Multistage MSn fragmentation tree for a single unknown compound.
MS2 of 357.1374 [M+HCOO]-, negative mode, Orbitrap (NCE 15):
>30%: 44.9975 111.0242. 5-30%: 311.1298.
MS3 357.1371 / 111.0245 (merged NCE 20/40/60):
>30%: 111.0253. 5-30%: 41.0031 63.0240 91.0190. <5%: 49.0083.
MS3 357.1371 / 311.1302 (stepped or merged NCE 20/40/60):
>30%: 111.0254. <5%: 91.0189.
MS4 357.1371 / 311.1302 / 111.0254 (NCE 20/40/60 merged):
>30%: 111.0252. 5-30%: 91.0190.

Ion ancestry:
C18H18FN4O3-, minus CH2O2 gives C17H16FN4O-, minus C11H12N4 gives C6H4FO-
- What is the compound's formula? C17H17FN4O
- Canonical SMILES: Fc1ccc(OCCNc2nccn3nc(C4CC4)cc23)cc1
